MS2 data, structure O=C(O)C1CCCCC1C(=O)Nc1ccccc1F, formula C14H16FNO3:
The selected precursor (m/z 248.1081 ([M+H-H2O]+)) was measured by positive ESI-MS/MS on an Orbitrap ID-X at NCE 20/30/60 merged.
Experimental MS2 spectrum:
# over 30%
110.0398 220.1135 138.0348 248.1085 83.0852
# 5 to 30%
81.0696 55.0540 83.0289
